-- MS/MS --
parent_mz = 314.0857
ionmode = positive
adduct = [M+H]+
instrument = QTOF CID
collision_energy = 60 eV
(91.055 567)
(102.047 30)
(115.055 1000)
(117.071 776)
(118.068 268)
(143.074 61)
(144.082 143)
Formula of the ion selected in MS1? C17H16NO3S+. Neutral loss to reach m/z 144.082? C7H6O3S. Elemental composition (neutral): C17H15NO3S. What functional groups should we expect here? benzene ring. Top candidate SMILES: Cc1ccc(-c2nc(CS(=O)(=O)c3ccccc3)co2)cc1.
